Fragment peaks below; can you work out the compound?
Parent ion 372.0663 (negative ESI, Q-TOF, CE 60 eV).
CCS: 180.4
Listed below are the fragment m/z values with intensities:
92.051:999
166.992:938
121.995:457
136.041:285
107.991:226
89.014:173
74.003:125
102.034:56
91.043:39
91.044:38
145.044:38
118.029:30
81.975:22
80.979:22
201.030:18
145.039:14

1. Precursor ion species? [M-H]-
2. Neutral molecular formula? C17H15N3O5S
3. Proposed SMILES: CCOC(=O)c1ccccc1NC(=O)Cn1c(-c2cccs2)noc1=O
